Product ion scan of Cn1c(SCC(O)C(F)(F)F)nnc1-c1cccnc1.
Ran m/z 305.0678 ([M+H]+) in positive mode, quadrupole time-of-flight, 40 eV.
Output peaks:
-----
78.0342[4]
105.0449[7]
119.0608[16]
120.0583[6]
134.0717[13]
159.0673[9]
161.0822[3]
191.0392[83]
192.0464[50]
193.0546[100]
195.0505[6]
205.0549[3]
305.0676[22]
-----
